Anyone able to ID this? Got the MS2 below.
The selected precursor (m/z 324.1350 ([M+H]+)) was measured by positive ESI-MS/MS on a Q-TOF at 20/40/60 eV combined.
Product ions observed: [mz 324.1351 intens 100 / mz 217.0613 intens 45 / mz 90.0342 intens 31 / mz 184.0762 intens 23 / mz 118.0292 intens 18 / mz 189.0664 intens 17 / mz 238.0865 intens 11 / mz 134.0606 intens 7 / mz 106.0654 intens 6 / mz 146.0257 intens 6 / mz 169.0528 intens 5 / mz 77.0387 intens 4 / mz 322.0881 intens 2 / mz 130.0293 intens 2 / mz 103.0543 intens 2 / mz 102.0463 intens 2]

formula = C18H17N3O3
smiles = c1(COC)nnc(-c2cccc(C(=O)N(C)c3ccccc3)c2)o1
name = 3-[5-(methoxymethyl)-1,3,4-oxadiazol-2-yl]-N-methyl-N-phenylbenzamide
